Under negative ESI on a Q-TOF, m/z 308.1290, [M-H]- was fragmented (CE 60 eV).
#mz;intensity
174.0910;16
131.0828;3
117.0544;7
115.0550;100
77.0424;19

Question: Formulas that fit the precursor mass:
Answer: C19H19NO3 (-0.7 ppm), C11H21ClFN5O2 (-1.6 ppm), C12H24NO6P (+7.0 ppm), C13H21F2NO5 (-8.1 ppm), C9H17F6N5 (-8.2 ppm); 33 CHNOPSFCl formulas within 10 ppm
Question: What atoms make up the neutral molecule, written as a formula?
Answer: C19H19NO3
Question: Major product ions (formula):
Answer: 174.0910 C11H12NO-, 115.0550 C9H7-
Question: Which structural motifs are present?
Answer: carboxylic acid; amide; benzene ring
Question: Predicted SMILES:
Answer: O=C(CC1CCc2ccccc21)NCc1cccc(C(=O)O)c1
